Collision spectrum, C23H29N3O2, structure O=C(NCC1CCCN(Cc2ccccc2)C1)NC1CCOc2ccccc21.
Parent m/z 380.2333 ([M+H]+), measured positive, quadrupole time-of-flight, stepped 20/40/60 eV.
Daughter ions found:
(77.039; 2.2)
(79.055; 2.3)
(91.055; 43.6)
(96.081; 2.1)
(103.055; 3.0)
(105.070; 28.0)
(133.066; 48.4)
(188.144; 9.4)
(205.171; 18.1)
(231.150; 72.4)
(248.176; 8.3)
(380.234; 100.0)
CCS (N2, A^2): 194.6
